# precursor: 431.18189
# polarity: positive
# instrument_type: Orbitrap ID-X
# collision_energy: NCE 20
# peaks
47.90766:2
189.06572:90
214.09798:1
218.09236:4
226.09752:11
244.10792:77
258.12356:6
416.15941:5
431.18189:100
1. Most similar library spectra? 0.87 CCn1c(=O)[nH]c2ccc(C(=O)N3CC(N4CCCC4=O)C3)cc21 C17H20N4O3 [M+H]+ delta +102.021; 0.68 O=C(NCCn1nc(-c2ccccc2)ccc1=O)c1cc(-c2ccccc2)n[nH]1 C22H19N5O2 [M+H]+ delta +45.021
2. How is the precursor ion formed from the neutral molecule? [M+H]+
3. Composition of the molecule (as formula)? C23H22N6O3
4. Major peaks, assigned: 416.15941 C22H20N6O3+; 258.12356 C14H16N3O2+; 244.10792 C13H14N3O2+; 226.09752 C13H12N3O+; 189.06572 C10H9N2O2+
5. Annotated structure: COc1c2ccc(C(=O)N3CC(Cn4nc(-c5cccnc5)ccc4=O)C3)cc2nn1C
